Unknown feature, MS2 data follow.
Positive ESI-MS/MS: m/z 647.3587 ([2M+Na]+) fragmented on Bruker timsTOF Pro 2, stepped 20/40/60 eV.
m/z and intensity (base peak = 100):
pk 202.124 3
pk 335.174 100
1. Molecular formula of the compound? C19H24N2O2
2. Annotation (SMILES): CC(C)c1cc(C(=O)N2CCC(C)(c3ccccc3)CC2)no1
